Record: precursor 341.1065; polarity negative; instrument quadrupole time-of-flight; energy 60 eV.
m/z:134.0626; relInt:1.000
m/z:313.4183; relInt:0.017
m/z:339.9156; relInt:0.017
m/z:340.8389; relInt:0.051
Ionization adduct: [M-H]-
Predicted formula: C19H19ClN2O2
Determine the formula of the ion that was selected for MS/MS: C19H18ClN2O2-
In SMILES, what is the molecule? C1CC1c1cc(C(=O)NC2CC(c3ccc(Cl)cc3)C2)cc(=O)[nH]1
